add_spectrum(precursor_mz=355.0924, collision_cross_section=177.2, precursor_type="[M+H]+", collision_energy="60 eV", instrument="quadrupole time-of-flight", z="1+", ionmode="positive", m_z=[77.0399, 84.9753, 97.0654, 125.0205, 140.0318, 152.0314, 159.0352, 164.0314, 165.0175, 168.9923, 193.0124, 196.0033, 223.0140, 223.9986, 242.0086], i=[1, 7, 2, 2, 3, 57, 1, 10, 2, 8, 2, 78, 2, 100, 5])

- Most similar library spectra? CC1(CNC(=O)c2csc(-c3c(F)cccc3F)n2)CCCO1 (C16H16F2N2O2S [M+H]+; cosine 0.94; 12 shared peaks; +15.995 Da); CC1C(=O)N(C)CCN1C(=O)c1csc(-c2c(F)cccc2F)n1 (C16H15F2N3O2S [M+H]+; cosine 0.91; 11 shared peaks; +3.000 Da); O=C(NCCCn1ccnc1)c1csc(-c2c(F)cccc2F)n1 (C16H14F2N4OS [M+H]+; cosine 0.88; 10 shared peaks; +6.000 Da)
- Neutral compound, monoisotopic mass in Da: 354.0850
- Formula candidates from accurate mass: C16H16F2N2O3S (+0.4 ppm), C10H18F4N2O5S (-6.0 ppm), C9H17F3N2O9 (-9.9 ppm); 125 CHNOPSFCl formulas within 10 ppm
- Provide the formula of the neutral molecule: C16H16F2N2O3S
- Write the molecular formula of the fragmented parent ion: C16H17F2N2O3S+
- Candidate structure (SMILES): O=C(NC1(CO)CCOCC1)c1csc(-c2c(F)cccc2F)n1
